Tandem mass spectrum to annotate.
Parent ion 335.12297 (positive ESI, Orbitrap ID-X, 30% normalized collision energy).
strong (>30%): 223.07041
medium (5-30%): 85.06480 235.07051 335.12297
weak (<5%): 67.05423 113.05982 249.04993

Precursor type [M+H]+; M(neutral) = 335.12297 - 1.0073 = 334.1157 Da.
Elemental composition C17H19FN2O2S (+1.7 ppm, RDBE 9), picked from 35 formulas within 5 ppm.
Here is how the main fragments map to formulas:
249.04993 C12H10FN2OS+, loss of C5H10O
235.07051 C12H12FN2S+, loss of C5H8O2
223.07041 C11H12FN2S+, loss of C6H8O2
113.05982 C6H9O2+, loss of C11H11FN2S
85.06480 C5H9O+, loss of C12H11FN2OS
Observed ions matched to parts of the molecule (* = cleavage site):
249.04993 *C(=O)Nc1nc(C)c(Cc2ccc(F)cc2)s1
223.07041 *Nc1nc(C)c(Cc2ccc(F)cc2)s1
113.05982 *C(=O)C1CCCOC1
85.06480 *C1CCCOC1
Answer: C17H19FN2O2S, C1CCC(C(=O)Nc2nc(C)c(Cc3ccc(F)cc3)s2)CO1
